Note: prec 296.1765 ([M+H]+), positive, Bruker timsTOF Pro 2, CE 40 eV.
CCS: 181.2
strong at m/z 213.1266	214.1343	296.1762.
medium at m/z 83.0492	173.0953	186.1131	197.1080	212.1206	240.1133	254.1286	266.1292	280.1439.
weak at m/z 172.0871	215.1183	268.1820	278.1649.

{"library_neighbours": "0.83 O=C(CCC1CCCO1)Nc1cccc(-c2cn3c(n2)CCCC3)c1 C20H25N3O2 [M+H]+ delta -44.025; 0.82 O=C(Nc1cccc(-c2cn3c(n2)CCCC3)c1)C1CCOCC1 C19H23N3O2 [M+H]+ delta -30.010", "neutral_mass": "295.1685", "candidate_formulas": "C18H21N3O (+2.6 ppm), C14H27ClFNO2 (-7.5 ppm), C11H18FN9 (+7.8 ppm), C15H25N3OS (-8.8 ppm); 14 CHNOPSFCl formulas within 10 ppm", "formula": "C18H21N3O", "fragments": "280.1439 C17H18N3O+; 266.1292 C16H16N3O+; 254.1286 C15H16N3O+; 240.1133 C14H14N3O+; 214.1343 C13H16N3+; 212.1206 C13H14N3+; 197.1080 C13H13N2+; 83.0492 C5H7O+", "name": "N-(3-{5H,6H,7H,8H-imidazo[1,2-a]pyridin-2-yl}phenyl)-2-methylcyclopropane-1-carboxamide", "smiles": "CC1CC1C(=O)Nc1cccc(-c2cn3c(n2)CCCC3)c1"}
